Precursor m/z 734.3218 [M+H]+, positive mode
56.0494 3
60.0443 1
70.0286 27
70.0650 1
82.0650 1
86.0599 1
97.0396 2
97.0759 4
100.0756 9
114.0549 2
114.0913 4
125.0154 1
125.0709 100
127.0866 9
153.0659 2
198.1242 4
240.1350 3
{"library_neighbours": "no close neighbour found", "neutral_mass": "733.3162", "formula": "C40H49Cl2N5O4", "fragments": "127.0866 C6H11N2O+; 125.0709 C6H9N2O+; 114.0913 C6H12NO+; 100.0756 C5H10NO+; 70.0286 C3H4NO+", "smiles": "CCOc1cc(C(C)(C)C)ccc1C1=NC(C)(c2ccc(Cl)cc2)C(C)(c2ccc(Cl)cc2)N1C(=O)N1CCN(CC(=O)N2CCOCC2)CC1", "instrument": "Orbitrap ID-X", "collision_energy": "NCE 60%"}
